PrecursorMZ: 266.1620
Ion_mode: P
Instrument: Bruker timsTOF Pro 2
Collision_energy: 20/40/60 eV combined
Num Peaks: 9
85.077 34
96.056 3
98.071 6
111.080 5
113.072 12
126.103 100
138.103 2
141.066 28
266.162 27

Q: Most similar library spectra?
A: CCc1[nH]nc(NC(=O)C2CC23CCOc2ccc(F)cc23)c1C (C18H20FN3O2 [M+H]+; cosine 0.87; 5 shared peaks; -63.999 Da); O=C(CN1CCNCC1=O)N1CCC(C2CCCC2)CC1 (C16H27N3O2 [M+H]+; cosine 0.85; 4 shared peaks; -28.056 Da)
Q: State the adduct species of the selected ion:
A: [M+H]+
Q: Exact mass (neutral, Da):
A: 265.1539
Q: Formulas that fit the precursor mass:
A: C9H20FN5O3 (-1.1 ppm), C12H19N5O2 (+3.2 ppm), C11H23NO6 (+8.2 ppm); 8 CHNOPSFCl formulas within 10 ppm
Q: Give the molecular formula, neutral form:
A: C12H19N5O2
Q: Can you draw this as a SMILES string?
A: CCc1cc(NC(=O)CN2CCNCC2=O)n(C)n1
